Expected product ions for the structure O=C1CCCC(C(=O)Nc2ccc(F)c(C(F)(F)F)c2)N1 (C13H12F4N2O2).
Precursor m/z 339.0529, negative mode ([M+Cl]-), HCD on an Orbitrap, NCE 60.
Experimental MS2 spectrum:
major (above 30% of base peak): [178.028]
moderate (5-30%): [41.998 96.045 183.011]
minor (below 5%): [124.040 303.075]
